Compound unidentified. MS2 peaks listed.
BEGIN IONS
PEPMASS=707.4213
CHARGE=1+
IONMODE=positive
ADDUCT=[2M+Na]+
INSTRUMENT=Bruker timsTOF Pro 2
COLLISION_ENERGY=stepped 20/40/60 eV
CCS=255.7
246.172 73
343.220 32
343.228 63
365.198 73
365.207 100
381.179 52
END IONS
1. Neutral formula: C18H26N6O
2. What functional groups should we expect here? amide; tertiary amine; benzene ring; piperazine; pyrimidine
3. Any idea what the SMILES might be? CCN(CC)CC(=O)N1CCN(c2nc(N)c3ccccc3n2)CC1
4. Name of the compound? 1-[4-(4-aminoquinazolin-2-yl)piperazin-1-yl]-2-(diethylamino)ethan-1-one
